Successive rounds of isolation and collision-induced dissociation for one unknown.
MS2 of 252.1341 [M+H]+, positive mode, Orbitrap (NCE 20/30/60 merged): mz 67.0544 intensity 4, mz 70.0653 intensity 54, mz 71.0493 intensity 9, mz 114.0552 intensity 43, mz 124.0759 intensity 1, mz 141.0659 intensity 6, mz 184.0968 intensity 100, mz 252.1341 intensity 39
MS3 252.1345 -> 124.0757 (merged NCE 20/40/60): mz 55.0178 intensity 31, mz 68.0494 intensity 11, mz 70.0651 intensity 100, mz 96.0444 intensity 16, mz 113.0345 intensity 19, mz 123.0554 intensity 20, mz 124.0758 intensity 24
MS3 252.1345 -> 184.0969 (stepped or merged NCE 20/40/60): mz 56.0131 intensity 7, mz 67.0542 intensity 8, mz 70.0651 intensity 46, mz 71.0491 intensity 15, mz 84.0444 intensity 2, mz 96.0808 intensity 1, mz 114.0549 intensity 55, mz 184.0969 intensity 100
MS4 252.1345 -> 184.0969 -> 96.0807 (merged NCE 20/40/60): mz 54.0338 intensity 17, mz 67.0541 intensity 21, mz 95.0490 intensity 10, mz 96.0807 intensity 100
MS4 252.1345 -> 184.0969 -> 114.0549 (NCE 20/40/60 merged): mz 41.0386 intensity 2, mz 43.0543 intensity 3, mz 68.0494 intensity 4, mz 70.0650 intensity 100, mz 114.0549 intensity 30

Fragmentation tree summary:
C12H18N3O3+ -(C5H8N2O2)-> C7H10NO+
C12H18N3O3+ -(C3H4N2)-> C9H14NO3+ -(C3H4O3)-> C6H10N+
C12H18N3O3+ -(C3H4N2)-> C9H14NO3+ -(C4H6O)-> C5H8NO2+
MolecularFormula: C12H17N3O3. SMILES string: O=C(O)CC1CCCN1C(=O)CCn1ccnc1.
